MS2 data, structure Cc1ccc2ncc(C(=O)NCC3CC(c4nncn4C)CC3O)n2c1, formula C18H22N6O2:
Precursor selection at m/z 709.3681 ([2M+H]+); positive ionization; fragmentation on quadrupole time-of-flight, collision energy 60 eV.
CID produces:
mz | Height [%]
133.0768 | 100
150.1036 | 3
159.0559 | 93
162.1021 | 5
179.1313 | 3
180.1126 | 3
205.1098 | 22
337.1770 | 9
355.1881 | 82
Ion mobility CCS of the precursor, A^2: 258.3
